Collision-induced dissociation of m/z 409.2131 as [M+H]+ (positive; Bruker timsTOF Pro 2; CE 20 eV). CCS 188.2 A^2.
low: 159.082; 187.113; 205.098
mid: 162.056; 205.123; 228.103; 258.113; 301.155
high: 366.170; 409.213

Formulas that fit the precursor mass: C21H29FN2O5 (-0.6 ppm), C24H28N2O4 (+2.2 ppm), C14H26F6N6O (-3.4 ppm), C19H34F2N2OS2 (-5.5 ppm); 96 CHNOPSFCl formulas within 10 ppm. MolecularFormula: C24H28N2O4. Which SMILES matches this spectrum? COc1ccc(C2(CNC(=O)C3CN(C)C(=O)c4ccccc43)CCOCC2)cc1. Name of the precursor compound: N-{[4-(4-methoxyphenyl)oxan-4-yl]methyl}-2-methyl-1-oxo-1,2,3,4-tetrahydroisoquinoline-4-carboxamide.
